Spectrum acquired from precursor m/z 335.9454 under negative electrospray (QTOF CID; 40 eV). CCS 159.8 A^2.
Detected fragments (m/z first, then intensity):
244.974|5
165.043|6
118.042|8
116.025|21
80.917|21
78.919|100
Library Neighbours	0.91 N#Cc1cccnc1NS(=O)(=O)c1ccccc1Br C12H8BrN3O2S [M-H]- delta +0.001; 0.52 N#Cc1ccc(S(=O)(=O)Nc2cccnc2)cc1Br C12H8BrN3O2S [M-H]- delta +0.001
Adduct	[M-H]-
Formula	C12H8BrN3O2S
Fragments	118.042 C6H4N3-, 116.025 C6H2N3-, 78.919 Br-
Diagnostic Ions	78.919 = bromide
Name	2-bromo-N-(4-cyanopyridin-2-yl)benzene-1-sulfonamide
Smiles	N#Cc1ccnc(NS(=O)(=O)c2ccccc2Br)c1
